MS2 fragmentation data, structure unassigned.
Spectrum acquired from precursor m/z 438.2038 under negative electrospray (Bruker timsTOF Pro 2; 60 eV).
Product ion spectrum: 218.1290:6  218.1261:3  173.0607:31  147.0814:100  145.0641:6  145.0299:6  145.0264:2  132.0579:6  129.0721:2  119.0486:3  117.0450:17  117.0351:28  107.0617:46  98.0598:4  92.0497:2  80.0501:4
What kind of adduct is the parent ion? [M+HCOO]-
Interpret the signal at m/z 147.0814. C10H11O-
Formula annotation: C23H27N3O3
Substructures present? amide; aniline nitrogen; benzene ring; piperidine
Structure, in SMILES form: NC(=O)C1CCN(c2ccccc2NC(=O)CC2CCOc3ccccc32)CC1
Proper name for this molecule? 1-{2-[2-(3,4-dihydro-2H-1-benzopyran-4-yl)acetamido]phenyl}piperidine-4-carboxamide
